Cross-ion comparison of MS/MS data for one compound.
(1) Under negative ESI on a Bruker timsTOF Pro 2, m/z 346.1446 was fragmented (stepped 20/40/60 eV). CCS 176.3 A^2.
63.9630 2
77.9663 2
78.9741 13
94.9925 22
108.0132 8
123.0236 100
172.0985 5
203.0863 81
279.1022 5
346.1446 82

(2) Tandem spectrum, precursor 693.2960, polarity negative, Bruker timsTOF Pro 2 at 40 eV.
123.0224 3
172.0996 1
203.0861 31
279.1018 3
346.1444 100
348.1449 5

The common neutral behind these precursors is 347.1519 from 346.1446 as [M-H]-; 347.1516 from 693.2960 as [2M-H]-.
Which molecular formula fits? C14H25N3O5S. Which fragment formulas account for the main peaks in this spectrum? from the [M-H]- precursor, 203.0863 C8H15N2O2S-; 172.0985 C8H14NO3-; 123.0236 C2H7N2O2S-; 108.0132 C2H6NO2S-; 78.9741 HNO2S-. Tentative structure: CCN(CC(C)C#N)S(=O)(=O)N1CCC(COC)(C(=O)O)CC1.
